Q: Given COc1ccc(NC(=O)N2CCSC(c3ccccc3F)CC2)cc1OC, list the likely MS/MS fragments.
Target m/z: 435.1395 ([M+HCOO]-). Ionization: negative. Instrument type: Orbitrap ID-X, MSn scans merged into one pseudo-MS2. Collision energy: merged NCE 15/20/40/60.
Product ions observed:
• MZ=44.9977, ab=8
• MZ=58.9959, ab=4
• MZ=70.0661, ab=2
• MZ=75.0240, ab=21
• MZ=95.0302, ab=40
• MZ=114.0382, ab=5
• MZ=121.0116, ab=6
• MZ=135.0273, ab=7
• MZ=140.0100, ab=49
• MZ=141.0179, ab=38
• MZ=149.0428, ab=6
• MZ=153.0178, ab=6
• MZ=190.0694, ab=22
• MZ=210.0753, ab=100
• MZ=389.1333, ab=40
